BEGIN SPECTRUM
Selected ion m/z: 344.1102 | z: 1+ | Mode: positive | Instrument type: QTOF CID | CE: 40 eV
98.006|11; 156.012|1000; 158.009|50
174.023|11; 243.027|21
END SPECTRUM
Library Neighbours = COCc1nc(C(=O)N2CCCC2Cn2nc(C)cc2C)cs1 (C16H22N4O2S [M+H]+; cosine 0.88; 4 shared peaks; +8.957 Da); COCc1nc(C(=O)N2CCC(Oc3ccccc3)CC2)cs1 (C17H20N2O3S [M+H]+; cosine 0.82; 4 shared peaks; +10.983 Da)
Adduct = [M+H]+
Neutral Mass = 343.1024
Candidate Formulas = C14H13N7O4 (+0.1 ppm), C14H21N3O3S2 (+1.4 ppm), C11H19F6NO2S (-3.3 ppm), C13H26ClNO3S2 (-3.9 ppm); 73 CHNOPSFCl formulas within 10 ppm
Formula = C14H21N3O3S2
Rdbe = 6
Groups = amide; methoxy; thioether; thiazole
Smiles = COCc1nc(C(=O)N2CSCC2C(=O)NC(C)(C)C)cs1
